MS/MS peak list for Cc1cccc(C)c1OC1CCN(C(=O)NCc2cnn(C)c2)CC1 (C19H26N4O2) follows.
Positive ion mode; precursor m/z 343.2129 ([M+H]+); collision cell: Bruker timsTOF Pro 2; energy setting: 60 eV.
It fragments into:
S (above 30% of base peak): 95.0607 [C5H7N2+]	138.0667 [C6H8N3O+]
M (5-30%): 83.0611 [C4H7N2+]	105.0701 [C8H9+]	110.0715 [C5H8N3+]	77.0394 [C6H5+]	84.0813 [C5H10N+]	79.0548 [C6H7+]
W (below 5%): 103.0545 [C8H7+]	132.0810	68.0503 [C4H6N+]
CCS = 179.3
